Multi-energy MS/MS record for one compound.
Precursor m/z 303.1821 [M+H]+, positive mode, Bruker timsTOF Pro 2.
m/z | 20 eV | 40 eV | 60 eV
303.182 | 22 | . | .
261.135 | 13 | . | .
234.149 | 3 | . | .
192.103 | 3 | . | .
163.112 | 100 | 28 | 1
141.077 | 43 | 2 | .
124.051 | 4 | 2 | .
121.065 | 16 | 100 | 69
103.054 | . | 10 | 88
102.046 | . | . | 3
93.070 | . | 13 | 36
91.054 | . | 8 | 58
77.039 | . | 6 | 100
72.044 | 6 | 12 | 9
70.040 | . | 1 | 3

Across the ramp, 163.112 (C11H15O+) is the base peak at the low end and 77.039 (C6H5+) at the high end.
1. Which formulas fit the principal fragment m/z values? 261.135 C13H17N4O2+; 163.112 C11H15O+; 141.077 C5H9N4O+; 121.065 C8H9O+; 103.054 C8H7+; 93.070 C7H9+; 91.054 C7H7+; 77.039 C6H5+
2. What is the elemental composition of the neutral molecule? C16H22N4O2
3. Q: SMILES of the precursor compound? CC(C)Oc1cccc(C(C)NC(=O)CCn2cncn2)c1
